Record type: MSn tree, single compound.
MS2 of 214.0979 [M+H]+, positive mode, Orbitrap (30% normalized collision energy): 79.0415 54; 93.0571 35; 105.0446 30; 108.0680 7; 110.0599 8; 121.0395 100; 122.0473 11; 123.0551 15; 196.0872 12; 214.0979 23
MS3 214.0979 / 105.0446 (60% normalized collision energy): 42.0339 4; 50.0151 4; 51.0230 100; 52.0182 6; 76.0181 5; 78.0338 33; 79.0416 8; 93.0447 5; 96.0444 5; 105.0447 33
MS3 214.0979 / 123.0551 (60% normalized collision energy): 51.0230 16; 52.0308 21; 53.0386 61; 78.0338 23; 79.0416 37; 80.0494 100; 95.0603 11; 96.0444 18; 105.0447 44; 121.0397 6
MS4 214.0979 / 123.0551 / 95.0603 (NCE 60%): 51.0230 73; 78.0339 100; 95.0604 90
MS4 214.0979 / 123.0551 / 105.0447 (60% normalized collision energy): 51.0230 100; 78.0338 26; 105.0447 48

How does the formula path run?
C12H12N3O+, minus C6H7NO gives C6H5N2+
C12H12N3O+, minus C6H5N gives C6H7N2O+, minus CO gives C5H7N2+
C12H12N3O+, minus C6H5N gives C6H7N2O+, minus H2O gives C6H5N2+
{"formula": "C12H11N3O", "smiles": "O=C(NNc1ccccc1)c1ccncc1"}
